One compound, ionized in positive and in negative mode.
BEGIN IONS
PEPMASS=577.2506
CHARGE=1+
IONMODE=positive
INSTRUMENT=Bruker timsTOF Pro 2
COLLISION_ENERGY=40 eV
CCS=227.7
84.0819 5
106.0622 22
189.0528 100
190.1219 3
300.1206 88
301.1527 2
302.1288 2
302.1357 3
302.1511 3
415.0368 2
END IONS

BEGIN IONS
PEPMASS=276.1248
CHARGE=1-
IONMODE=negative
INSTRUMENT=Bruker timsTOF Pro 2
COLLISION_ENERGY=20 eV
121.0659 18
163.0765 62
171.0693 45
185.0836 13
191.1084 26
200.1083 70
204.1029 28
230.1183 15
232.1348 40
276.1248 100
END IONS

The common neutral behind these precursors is 277.1307 from 577.2506 as [2M+Na]+, 277.1321 from 276.1248 as [M-H]-.
1. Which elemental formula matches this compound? C15H19NO4
2. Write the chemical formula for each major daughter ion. from the [M-H]- precursor, 232.1348 C14H18NO2-; 204.1029 C12H14NO2-; 200.1083 C13H14NO-; 171.0693 C11H9NO-; 121.0659 C8H9O-
3. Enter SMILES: CC(C(=O)O)N(C(=O)c1cccc(COC)c1)C1CC1
